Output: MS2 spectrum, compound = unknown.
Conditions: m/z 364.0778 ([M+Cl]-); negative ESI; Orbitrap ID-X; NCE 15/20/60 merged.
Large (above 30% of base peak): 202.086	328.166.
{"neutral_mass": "329.1086", "precursor_ion": "C18H19ClNO3S-", "formula": "C18H19NO3S", "rdbe": "10", "groups": "amide, alcohol, benzene ring, furan, thiophene", "smiles": "O=C(NCCC(CCO)c1cccs1)c1cc2ccccc2o1"}
